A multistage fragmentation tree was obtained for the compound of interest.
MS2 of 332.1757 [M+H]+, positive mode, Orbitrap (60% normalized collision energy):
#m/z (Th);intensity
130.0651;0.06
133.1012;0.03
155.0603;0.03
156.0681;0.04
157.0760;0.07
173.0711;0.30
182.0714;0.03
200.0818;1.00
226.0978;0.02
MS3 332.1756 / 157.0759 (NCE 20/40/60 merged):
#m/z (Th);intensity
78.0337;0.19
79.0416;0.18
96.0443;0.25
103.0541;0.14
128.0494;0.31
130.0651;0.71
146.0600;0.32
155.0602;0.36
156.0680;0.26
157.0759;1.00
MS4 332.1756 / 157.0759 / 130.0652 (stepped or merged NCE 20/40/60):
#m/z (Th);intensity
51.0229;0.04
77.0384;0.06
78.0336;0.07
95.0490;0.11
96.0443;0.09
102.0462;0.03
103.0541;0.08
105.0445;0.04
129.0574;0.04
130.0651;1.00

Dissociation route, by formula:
C21H22N3O+, minus C11H13NO gives C10H9N2+, minus CHN gives C9H8N+
Question: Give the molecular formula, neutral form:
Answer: C21H21N3O
Question: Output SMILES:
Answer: Cc1ccc(C(C)NC(=O)c2ccc(-c3cccnc3)nc2)c(C)c1
